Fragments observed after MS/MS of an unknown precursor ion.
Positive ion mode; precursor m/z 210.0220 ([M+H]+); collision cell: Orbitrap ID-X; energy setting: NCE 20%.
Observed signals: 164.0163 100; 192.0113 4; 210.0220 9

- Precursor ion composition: C9H8NO3S+
- State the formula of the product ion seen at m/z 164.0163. C8H6NOS+
- So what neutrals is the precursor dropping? H2O (water) to 192.0113, CH2O2 (formic acid (or H2O + CO)) to 164.0163
- From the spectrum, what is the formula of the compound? C9H7NO3S
- What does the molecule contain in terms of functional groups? carboxylic acid, benzene ring
- Connectivity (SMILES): c1cccc2c(=O)n(CC(=O)O)sc12
